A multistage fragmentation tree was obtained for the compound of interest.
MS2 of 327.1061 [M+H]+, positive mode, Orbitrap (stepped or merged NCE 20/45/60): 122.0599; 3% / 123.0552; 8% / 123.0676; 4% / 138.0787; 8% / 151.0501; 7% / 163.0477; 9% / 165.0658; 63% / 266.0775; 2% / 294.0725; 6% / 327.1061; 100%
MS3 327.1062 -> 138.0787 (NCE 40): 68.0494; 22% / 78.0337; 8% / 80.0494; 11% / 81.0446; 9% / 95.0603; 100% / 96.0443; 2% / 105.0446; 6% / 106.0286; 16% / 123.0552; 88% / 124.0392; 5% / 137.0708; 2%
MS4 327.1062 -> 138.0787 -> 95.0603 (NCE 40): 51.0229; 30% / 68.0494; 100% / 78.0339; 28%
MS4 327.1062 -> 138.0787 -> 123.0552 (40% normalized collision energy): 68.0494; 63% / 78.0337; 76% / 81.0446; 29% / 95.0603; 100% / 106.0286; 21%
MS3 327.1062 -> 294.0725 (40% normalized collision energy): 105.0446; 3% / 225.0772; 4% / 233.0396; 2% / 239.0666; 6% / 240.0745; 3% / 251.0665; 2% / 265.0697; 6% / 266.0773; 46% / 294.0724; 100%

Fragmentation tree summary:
C14H14F3N4O2+ -(C7H4F3N2O)-> C7H10N2O+ -(C2H3O)-> C5H7N2+
C14H14F3N4O2+ -(C7H4F3N2O)-> C7H10N2O+ -(CH3)-> C6H7N2O+
C14H14F3N4O2+ -(CH5O)-> C13H9F3N4O+
{"formula": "C14H13F3N4O2", "smiles": "COc1cc(CNC(=O)c2cc(C(F)(F)F)nc(C)n2)ccn1"}
